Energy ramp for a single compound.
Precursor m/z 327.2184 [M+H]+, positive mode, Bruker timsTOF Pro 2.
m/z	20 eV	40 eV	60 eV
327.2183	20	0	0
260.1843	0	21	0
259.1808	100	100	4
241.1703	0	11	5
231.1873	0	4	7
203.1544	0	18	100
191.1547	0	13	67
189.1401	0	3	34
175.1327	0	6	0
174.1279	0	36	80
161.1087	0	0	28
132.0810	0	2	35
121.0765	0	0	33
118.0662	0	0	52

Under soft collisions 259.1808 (C16H23N2O+) leads; under hard collisions 203.1544 (C13H19N2+) leads.
Give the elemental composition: C19H26N4O
SMILES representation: O=C(CCCn1ccnc1)Nc1cccc(N2CCCCCC2)c1
